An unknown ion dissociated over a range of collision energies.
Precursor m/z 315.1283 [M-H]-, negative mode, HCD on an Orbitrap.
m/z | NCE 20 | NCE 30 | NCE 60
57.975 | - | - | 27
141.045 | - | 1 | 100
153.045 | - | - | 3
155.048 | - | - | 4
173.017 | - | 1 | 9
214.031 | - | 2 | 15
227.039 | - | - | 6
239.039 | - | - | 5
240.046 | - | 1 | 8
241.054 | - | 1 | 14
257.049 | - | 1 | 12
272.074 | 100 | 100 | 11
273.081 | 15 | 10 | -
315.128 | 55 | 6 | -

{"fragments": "273.081 C13H13N4OS-, 272.074 C13H12N4OS-, 257.049 C12H9N4OS-, 241.054 C12H9N4S-", "formula": "C16H20N4OS", "smiles": "COCCn1c(SC(C)C)nnc1-c1c[nH]c2ccccc12"}
